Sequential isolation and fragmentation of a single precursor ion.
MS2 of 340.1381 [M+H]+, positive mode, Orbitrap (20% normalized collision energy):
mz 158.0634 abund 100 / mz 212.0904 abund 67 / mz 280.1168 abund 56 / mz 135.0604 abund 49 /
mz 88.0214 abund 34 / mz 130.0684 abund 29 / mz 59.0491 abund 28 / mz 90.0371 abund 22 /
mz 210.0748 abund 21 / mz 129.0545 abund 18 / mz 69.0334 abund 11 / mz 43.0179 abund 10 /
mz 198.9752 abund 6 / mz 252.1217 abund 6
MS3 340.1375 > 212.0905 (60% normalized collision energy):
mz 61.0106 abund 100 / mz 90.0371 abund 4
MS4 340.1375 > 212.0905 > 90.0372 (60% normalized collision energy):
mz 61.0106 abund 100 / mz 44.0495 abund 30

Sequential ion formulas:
C17H23FNO3S+ -(C6H8O3)-> C11H15FNS+ -(C8H7F)-> C3H8NS+
Formula: C17H22FNO3S
Smiles: CC(=O)OC(C)(C)C(=O)N1CCSC(c2ccccc2F)CC1
